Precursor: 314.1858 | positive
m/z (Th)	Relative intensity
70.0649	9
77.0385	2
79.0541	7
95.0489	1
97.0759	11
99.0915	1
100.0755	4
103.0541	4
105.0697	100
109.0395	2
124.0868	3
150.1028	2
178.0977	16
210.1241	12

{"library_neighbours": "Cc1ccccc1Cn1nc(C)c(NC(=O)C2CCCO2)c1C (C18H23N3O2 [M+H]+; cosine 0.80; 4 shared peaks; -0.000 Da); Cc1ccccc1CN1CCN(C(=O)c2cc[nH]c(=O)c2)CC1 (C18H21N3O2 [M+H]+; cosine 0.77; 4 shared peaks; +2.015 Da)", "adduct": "[M+H]+", "formula": "C18H23N3O2", "diagnostic_ions": "70.0649 = pyrrolinium (proline/pyrrolidine immonium)", "smiles": "COCc1cc(=O)n(Cc2ccccc2C)c(N2CCCC2)n1", "instrument": "Orbitrap ID-X", "collision_energy": "60% (normalized)"}
